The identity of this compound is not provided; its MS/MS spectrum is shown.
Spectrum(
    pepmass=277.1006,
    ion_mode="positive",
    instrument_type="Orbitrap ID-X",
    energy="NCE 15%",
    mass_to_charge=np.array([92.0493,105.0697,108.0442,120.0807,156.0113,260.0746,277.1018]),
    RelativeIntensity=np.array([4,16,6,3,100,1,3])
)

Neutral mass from [M+H]+: 277.1006 - 1.0073 = 276.0933 Da.
Tolerance 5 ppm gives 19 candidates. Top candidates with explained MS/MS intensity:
C14H16N2O2S +0.3 ppm, 100%
C11H17FN2O3S -3.9 ppm, 100%
C9H11F3N6O -4.8 ppm, 100%
Equal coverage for C14H16N2O2S and C9H11F3N6O in the MS/MS; the formula we report is C14H16N2O2S (+0.3 ppm, RDBE 8).
Candidate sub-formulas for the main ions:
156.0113 C6H6NO2S+, loss of C8H11N
120.0807 C8H10N+, loss of C6H7NO2S
105.0697 C8H9+, loss of C6H8N2O2S
92.0493 C6H6N+, loss of C8H11NO2S
Explained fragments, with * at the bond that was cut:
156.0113 *S(=O)(=O)c1ccc(N)cc1
120.0807 *NCCc1ccccc1
105.0697 *CCc1ccccc1
92.0493 *c1ccc(N)cc1
The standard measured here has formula C14H16N2O2S and structure Nc1ccc(S(=O)(=O)NCCc2ccccc2)cc1.
Can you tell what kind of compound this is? Benzenoids > Benzene and substituted derivatives > Benzenesulfonamides
